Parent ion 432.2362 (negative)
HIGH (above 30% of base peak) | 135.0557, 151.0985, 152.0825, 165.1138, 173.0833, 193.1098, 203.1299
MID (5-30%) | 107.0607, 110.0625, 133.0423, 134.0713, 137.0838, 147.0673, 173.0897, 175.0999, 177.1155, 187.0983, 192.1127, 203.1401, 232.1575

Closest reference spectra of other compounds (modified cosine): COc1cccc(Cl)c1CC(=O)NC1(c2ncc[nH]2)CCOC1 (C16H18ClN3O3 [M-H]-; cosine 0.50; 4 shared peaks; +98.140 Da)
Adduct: [M+HCOO]-
Neutral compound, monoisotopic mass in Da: 387.2383
Write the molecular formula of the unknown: C19H29N7O2
Which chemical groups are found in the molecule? amide, alcohol, pyrrolidine, imidazole, pyrimidine
Translate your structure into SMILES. CCN(C)c1cc(N2CC(O)CC2CNC(=O)CCc2nccn2C)ncn1
Instrument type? Bruker timsTOF Pro 2
CE: 60 eV
Collision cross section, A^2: 208.8
